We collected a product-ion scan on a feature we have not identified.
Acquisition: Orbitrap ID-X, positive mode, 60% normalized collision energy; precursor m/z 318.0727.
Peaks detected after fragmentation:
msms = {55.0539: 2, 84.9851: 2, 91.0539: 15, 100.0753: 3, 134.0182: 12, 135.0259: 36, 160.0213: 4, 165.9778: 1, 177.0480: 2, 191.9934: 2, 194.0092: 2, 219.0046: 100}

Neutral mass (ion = [M+H]+): 318.0727 - 1.0073 = 317.0654 Da.
Mass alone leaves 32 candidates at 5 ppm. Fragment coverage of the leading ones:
C14H17ClFNO2S +0.5 ppm, 97%
C15H15N3OS2 -0.7 ppm, 100%
C9H14F3N3O4S -0.9 ppm, 78%
C10H18F2NO4PS -2.5 ppm, 75%
C8H12FN9S2 +4.1 ppm, 98%
Under C15H15N3OS2, m/z 100.0753 reads as C5H10NO+; under C8H12FN9S2 it has no valid formula.
Going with C15H15N3OS2 here - most fragments fit it, -0.7 ppm off, RDBE 10.
Top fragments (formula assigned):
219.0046 C10H7N2S2+, loss of C5H9NO
160.0213 C9H6NS+, loss of C6H10N2OS
100.0753 C5H10NO+, loss of C10H6N2S2
Possible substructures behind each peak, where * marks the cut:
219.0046 *C(=S)Nc1nc(-c2ccccc2)cs1
160.0213 *c1nc(-c2ccccc2)cs1
100.0753 *NC(=O)C1CCC1
The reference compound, O=C(NC(=S)Nc1nc(-c2ccccc2)cs1)C1CCC1, has the formula C15H15N3OS2.
A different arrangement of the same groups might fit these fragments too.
